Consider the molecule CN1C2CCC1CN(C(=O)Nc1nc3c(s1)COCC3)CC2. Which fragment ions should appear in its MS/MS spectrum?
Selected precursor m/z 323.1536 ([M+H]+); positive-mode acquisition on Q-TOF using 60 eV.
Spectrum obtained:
strong (>30%): 153.0124
medium (5-30%): 85.9697 96.0812 98.0967 113.1079 141.1392 155.0088 183.0232
weak (<5%): 94.0288 112.1125
Collision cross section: 177.3
